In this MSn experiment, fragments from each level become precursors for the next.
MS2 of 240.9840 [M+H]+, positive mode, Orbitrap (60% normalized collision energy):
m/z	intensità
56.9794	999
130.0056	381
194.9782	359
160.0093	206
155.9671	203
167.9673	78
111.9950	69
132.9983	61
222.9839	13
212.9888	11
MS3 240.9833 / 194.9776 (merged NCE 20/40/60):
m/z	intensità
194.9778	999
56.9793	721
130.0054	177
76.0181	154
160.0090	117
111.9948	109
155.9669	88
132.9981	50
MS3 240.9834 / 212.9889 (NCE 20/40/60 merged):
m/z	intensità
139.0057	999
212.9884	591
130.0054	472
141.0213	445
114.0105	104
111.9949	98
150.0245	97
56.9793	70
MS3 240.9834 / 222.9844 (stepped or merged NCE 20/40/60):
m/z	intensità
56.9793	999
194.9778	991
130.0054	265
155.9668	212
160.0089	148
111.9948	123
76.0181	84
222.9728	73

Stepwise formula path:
C9H6ClN2O2S+, minus CH2O2 gives C8H4ClN2S+
C9H6ClN2O2S+, minus CO gives C8H6ClN2OS+
- what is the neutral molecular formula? C9H5ClN2O2S
- Write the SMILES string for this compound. O=C(O)c1csc(-c2ncccc2Cl)n1
